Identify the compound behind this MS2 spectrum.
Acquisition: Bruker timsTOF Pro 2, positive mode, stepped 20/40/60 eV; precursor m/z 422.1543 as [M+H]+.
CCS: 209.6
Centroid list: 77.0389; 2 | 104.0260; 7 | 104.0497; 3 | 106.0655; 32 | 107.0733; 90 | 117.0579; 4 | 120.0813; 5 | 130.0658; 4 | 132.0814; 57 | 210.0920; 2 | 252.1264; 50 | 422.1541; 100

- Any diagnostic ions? 77.0389 = phenyl
- Suggest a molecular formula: C23H23N3O3S
- Putative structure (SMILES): CN(c1ccccc1)S(=O)(=O)c1ccc(C(=O)NCC2(c3ccncc3)CC2)cc1
